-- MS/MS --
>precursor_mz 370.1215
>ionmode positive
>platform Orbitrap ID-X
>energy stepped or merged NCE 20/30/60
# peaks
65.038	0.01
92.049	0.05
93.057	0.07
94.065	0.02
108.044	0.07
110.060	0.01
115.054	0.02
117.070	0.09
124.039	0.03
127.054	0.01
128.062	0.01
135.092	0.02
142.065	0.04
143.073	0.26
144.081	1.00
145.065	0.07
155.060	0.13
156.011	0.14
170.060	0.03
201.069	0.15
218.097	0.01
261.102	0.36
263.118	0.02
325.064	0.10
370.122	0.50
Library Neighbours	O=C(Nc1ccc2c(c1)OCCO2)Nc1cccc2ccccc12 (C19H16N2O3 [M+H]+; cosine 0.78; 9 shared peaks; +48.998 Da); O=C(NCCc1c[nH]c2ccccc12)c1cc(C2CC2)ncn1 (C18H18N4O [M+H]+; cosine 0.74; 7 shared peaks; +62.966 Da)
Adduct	[M+H]+
Formula	C19H19N3O3S
Precursor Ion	C19H20N3O3S+
Fragments	261.102 C17H13N2O+, 144.081 C10H10N+, 143.073 C10H9N+
Smiles	CCNS(=O)(=O)c1ccc(NC(=O)Nc2cccc3ccccc23)cc1
